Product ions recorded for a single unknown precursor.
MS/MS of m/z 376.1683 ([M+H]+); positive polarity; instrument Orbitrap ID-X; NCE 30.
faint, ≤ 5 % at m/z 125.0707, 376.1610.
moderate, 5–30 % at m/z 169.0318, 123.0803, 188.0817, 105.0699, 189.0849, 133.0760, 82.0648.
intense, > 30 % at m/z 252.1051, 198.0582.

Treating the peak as [M+H]+ leaves a neutral of 376.1683 - 1.0073 = 375.1610 Da.
Accurate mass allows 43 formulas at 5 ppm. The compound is C19H25N3O3S (-1.7 ppm, 9 rings plus double bonds).
Assign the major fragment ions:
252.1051 C13H18NO2S+, loss of C6H8N2O
198.0582 C9H12NO2S+, loss of C10H14N2O
188.0817 C10H10N3O+, loss of C9H16O2S
169.0318 C8H9O2S+, loss of C11H17N3O
105.0699 C8H9+, loss of C11H17N3O3S
Fragment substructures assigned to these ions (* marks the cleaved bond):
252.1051 *C1CCCN(S(=O)(=O)c2cc(C)ccc2C)C1
169.0318 *S(=O)(=O)c1cc(C)ccc1C
105.0699 *c1cc(C)ccc1C
So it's Cc1ccc(C)c(S(=O)(=O)N2CCCC(Oc3cc(C)nc(C)n3)C2)c1, which fits C19H25N3O3S.
